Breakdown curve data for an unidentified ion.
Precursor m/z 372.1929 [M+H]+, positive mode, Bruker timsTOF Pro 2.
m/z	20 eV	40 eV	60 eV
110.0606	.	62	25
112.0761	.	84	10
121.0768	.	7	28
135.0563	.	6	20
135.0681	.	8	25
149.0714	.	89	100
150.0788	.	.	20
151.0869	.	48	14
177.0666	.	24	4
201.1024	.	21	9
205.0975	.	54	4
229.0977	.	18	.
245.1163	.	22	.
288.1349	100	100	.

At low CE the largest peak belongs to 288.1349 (C15H18N3O3+); by high CE, 149.0714 (C8H9N2O+) is largest.
fragments	288.1349 C15H18N3O3+; 229.0977 C13H13N2O2+; 205.0975 C11H13N2O2+; 201.1024 C12H13N2O+; 177.0666 C9H9N2O2+; 151.0869 C8H11N2O+; 150.0788 C8H10N2O+; 149.0714 C8H9N2O+
formula	C20H25N3O4
smiles	Cc1noc(C)c1CC(=O)Nc1ccc2c(c1)N(C(=O)C(C)(C)C)CCO2
name	2-(3,5-dimethyl-1,2-oxazol-4-yl)-N-[4-(2,2-dimethylpropanoyl)-3,4-dihydro-2H-1,4-benzoxazin-6-yl]acetamide
